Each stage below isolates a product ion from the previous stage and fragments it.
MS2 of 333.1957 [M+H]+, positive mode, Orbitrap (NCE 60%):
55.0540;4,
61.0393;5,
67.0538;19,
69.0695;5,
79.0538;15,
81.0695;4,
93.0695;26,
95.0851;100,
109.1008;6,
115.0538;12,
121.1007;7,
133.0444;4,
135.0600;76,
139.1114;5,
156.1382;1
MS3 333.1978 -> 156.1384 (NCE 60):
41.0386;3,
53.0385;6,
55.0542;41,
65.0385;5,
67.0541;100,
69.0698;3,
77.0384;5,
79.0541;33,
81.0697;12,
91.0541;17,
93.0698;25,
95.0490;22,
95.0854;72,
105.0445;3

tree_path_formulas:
C19H26FN2O2+ -(C10H8FNO)-> C9H18NO+
formula: C19H25FN2O2
smiles: C12(CCCC1NC(=O)NC1CCc3c(F)cccc31)CCOCC2
